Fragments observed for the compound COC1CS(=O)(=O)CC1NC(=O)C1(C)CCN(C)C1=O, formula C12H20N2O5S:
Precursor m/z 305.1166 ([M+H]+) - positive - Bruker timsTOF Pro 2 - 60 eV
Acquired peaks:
ion 112.0764: 100
ion 84.0812: 47
ion 139.0865: 15
ion 111.0920: 10
ion 82.0652: 4
ion 98.0602: 3
ion 96.0688: 3
ion 97.0525: 3
ion 68.0500: 3
ion 81.0344: 2
CCS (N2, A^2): 164.9
